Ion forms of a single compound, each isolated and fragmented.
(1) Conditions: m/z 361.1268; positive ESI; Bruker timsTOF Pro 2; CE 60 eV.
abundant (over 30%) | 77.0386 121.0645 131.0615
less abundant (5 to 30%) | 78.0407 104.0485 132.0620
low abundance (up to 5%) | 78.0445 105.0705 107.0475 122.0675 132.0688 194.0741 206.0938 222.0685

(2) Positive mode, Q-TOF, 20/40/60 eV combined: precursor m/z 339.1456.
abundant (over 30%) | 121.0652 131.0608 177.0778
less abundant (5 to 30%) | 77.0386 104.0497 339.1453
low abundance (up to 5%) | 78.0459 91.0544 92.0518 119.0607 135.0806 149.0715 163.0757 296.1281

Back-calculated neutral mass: 338.1376 from 361.1268 as [M+Na]+; 338.1383 from 339.1456 as [M+H]+.
Formula: C18H18N4O3
Fragments: from the [M+H]+ precursor, 177.0778 C8H9N4O+, 163.0757 C10H11O2+, 121.0652 C8H9O+, 91.0544 C7H7+, 77.0386 C6H5+
Smiles: COc1ccc(CCC(=O)OCc2nnnn2-c2ccccc2)cc1
